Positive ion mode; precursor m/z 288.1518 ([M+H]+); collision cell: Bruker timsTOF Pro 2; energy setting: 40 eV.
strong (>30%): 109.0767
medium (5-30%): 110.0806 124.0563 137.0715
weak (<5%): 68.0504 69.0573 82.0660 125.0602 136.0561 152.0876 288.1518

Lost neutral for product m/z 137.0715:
C9H10FN
Best-fit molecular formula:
C16H18FN3O
Detected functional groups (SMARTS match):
amide; benzene ring; pyrazole; aryl fluoride
Annotated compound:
2-(1,3-dimethyl-1H-pyrazol-4-yl)-1-(5-fluoro-1,2,3,4-tetrahydroquinolin-1-yl)ethan-1-one
SMILES:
Cc1nn(C)cc1CC(=O)N1CCCc2c(F)cccc21
